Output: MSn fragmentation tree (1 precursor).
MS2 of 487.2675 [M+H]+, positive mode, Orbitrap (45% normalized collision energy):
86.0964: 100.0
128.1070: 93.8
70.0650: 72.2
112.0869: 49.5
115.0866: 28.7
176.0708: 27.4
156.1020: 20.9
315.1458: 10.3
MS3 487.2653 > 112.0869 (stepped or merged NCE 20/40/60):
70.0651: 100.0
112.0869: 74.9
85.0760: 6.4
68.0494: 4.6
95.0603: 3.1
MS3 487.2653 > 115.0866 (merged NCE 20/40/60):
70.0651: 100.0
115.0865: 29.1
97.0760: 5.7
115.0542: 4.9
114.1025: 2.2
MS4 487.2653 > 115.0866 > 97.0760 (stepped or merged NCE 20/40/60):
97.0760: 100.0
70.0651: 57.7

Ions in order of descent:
C24H35N6O5+ -(C19H25N3O5)-> C5H10N3+
1. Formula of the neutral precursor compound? C24H34N6O5
2. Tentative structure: CC(=O)NC(CC(C)C)C(=O)NC(CCCN=C(N)N)C(=O)Nc1ccc2c(C)cc(=O)oc2c1
3. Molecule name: Ac-Leu-Arg-AMC
